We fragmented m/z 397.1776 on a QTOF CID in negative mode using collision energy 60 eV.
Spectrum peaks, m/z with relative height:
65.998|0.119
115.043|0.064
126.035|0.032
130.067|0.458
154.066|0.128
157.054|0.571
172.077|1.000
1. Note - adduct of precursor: [M-H]-
2. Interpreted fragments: 172.077 C11H10NO-, 157.054 C10H7NO-, 154.066 C11H8N-, 130.067 C9H8N-, 65.998 C3NO-
3. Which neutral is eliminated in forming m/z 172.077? C11H15NO4
4. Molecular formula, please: C22H26N2O5
5. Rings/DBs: 11
6. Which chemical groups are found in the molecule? carboxylic acid, amide, benzene ring, pyrrolidine
7. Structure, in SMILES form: c1(-c2cc(C(=O)N3CC4(CCOCC4)CC3CC(=O)O)no2)ccc(CC)cc1
